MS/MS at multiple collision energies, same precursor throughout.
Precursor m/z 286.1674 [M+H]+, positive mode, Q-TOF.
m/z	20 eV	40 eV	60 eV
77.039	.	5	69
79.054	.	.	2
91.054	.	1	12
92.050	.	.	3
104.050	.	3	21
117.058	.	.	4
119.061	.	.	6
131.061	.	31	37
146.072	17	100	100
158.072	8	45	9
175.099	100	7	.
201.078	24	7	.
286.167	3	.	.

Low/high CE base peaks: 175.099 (C9H11N4+) / 146.072 (C8H8N3+).
Question: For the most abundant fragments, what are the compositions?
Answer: 201.078 C10H9N4O+; 175.099 C9H11N4+; 158.072 C9H8N3+; 146.072 C8H8N3+; 77.039 C6H5+
Question: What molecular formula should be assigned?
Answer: C15H19N5O
Question: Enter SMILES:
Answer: c1nnc(CNC(=O)NCC2CCC2)n1-c1ccccc1
